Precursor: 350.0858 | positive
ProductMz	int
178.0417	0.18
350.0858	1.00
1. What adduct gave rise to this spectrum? [M+H]+
2. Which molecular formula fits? C17H14ClF2N3O
3. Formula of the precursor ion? C17H15ClF2N3O+
4. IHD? 11
5. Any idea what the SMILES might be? O=C(NCCc1c[nH]c2ccc(Cl)cc12)C(F)(F)c1cccnc1
6. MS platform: Orbitrap ID-X
7. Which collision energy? NCE 15
